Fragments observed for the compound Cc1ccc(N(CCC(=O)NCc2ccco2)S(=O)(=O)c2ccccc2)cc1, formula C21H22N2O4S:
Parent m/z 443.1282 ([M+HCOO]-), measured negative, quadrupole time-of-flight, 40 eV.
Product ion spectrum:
- big peaks: 246.0595 [C13H12NO2S-]
- mid-size peaks: 141.0003 [C6H5O2S-]
- small peaks: 182.0967
